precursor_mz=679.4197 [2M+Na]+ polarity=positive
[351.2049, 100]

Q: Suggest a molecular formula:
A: C20H28N2O2
Q: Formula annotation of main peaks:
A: 351.2049 C20H28N2NaO2+
Q: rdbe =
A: 8
Q: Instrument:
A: Bruker timsTOF Pro 2
Q: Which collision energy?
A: 60 eV
Q: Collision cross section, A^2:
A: 256.7
